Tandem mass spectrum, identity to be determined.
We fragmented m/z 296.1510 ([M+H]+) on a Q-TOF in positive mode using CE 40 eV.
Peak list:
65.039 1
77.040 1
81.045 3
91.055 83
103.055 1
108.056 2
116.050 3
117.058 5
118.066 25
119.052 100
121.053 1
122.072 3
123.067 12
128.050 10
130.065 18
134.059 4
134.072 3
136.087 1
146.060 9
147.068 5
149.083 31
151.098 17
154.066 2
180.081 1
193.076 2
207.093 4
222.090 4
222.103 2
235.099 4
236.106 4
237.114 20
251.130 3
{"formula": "C16H17N5O", "smiles": "CCc1nn(C)c2[nH]nc(NC(=O)C3Cc4ccccc43)c12", "name": "N-{4-ethyl-6-methyl-1H,6H-[1,2]diazolo[3,4-c]pyrazol-3-yl}bicyclo[4.2.0]octa-1,3,5-triene-7-carboxamide"}
